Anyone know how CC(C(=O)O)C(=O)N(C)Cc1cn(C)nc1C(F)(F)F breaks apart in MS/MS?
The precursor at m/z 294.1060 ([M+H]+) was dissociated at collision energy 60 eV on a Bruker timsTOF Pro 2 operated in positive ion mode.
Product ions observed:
mass: [68.9955,89.0206,93.0454,96.0061,110.0218,113.0515,116.0318,122.0219,134.0213,163.0481]
h: [0.075,0.028,0.025,0.022,0.135,0.053,0.024,0.032,0.122,1.000]
